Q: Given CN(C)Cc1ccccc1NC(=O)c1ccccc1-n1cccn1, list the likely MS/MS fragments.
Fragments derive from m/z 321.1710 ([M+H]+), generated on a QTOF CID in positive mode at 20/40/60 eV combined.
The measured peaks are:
<peaks>
89.039=2.5
116.050=7.0
144.046=4.1
145.041=3.8
157.077=3.8
171.056=100.0
276.114=35.6
321.172=11.8
</peaks>
Ion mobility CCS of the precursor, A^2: 172.6
